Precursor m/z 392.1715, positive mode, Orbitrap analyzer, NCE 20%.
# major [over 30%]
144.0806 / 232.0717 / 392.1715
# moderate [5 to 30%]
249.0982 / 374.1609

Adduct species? [M+H]+. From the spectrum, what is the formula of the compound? C21H21N5O3. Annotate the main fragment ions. 374.1609 C21H20N5O2+, 232.0717 C11H10N3O3+, 144.0806 C10H10N+. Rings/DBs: 14. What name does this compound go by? N-[2-(1H-INDOL-3-YL)ETHYL]-1,3,7-TRIMETHYL-2,4-DIOXO-1H,2H,3H,4H-PYRIDO[2,3-D]PYRIMIDINE-5-CARBOXAMIDE. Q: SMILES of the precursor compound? c1(C(=O)NCCc2c[nH]c3ccccc23)cc(C)nc2c1c(=O)n(C)c(=O)n2C.
